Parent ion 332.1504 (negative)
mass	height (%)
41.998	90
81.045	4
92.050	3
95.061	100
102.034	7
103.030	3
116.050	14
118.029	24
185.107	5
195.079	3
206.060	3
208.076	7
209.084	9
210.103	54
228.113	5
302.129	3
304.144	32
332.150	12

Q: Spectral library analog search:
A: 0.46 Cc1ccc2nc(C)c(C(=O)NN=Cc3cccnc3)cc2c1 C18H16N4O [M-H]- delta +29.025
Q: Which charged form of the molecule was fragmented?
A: [M-H]-
Q: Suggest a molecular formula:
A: C19H19N5O
Q: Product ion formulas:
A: 210.103 C13H12N3-, 118.029 C7H4NO-, 116.050 C8H6N-, 95.061 C5H7N2-, 41.998 CNO-
Q: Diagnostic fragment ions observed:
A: 41.998 = cyanate
Q: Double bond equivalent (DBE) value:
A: 13
Q: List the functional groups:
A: amide, benzene ring, pyridine, pyrazole
Q: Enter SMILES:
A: Cc1cc(C)n(Cc2cccc(C(=O)NN=Cc3cccnc3)c2)n1
Q: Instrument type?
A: Orbitrap ID-X
Q: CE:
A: NCE 45%
